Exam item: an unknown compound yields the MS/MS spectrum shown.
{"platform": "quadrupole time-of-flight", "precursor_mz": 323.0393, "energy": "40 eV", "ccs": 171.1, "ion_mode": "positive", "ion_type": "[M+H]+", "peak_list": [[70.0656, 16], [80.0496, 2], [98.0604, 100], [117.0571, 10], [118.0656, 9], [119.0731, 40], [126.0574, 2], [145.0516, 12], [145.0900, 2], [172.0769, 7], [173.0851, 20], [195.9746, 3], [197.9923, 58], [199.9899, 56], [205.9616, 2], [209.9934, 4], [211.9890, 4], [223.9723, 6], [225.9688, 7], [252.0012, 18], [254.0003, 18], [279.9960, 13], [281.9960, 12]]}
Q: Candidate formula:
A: C14H15BrN2O2
Q: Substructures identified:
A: amide; lactam; benzene ring; aryl bromide
Q: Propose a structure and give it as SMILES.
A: CN1CC(C(=O)N2CCc3cc(Br)ccc32)CC1=O
Q: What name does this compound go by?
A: 4-(5-bromo-2,3-dihydro-1H-indole-1-carbonyl)-1-methylpyrrolidin-2-one
